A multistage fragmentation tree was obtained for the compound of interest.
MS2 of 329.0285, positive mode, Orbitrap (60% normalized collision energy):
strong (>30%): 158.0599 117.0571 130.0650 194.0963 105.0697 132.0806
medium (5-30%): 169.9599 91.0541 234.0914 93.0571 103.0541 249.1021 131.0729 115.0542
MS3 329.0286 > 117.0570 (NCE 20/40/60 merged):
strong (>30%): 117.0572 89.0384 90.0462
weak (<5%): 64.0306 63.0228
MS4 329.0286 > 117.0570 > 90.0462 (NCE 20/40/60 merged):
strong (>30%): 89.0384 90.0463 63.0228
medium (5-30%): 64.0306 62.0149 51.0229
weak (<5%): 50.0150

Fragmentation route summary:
C16H14BrN2O+ -(C8H7BrNO)-> C8H7N+ -(CHN)-> C7H6+
adduct: [M+H]+
formula: C16H13BrN2O
smiles: Cc1ccc(C2C=NN(c3ccc(Br)cc3)C2=O)cc1
